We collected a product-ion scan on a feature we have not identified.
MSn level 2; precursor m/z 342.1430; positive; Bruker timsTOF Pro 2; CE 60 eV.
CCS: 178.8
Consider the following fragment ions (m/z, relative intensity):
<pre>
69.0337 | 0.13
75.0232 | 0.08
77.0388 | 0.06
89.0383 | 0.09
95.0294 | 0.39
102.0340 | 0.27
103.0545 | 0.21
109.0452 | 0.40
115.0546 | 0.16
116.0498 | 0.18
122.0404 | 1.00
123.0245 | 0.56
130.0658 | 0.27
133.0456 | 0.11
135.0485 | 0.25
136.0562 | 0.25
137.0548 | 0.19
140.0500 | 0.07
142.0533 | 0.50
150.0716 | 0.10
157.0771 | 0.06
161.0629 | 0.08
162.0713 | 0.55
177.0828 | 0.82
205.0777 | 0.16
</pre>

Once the [M+H]+ adduct is accounted for, M = 342.1430 - 1.0073 = 341.1357 Da.
Even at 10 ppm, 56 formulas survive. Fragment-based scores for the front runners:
C11H16FN9O3 -0.9 ppm, 100%
C19H20FN3S -1.4 ppm, 100%
C16H18F3N3O2 +1.8 ppm, 97%
The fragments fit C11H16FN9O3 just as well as C16H18F3N3O2, but the true formula is C16H18F3N3O2 (+1.8 ppm, RDBE 8).
Peak-by-peak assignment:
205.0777 C11H10FN2O+, loss of C5H9F2NO
177.0828 C10H10FN2+, loss of C6H9F2NO2
135.0485 C5H7F2NO+, loss of C11H12FN2O
133.0456 C6H7F2O+, loss of C10H12FN3O
130.0658 C6H9FNO+, loss of C10H10F2N2O
109.0452 C7H6F+, loss of C9H13F2N3O2; fluorobenzyl
95.0294 C6H4F+, loss of C10H15F2N3O2
75.0232 C6H3+, loss of C10H16F3N3O2
69.0337 C4H5O+, loss of C12H14F3N3O
Fragment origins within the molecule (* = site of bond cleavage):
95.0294 *c1ccccc1F
75.0232 *c1ccccc1*
The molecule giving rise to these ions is CC1(c2nnc(-c3ccccc3F)o2)CN(CCOCC(F)F)C1 (C16H18F3N3O2).
